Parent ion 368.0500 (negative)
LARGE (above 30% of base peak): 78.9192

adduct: [M-H]-
neutral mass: 369.0576
formula: C16H20BrNO4
fragments: 78.9192 Br-
smiles: O=C(O)CN(Cc1cccc(Br)c1)C(=O)CC1CCOCC1
instrument: Bruker timsTOF Pro 2
collision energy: 60 eV
ccs: 183.8
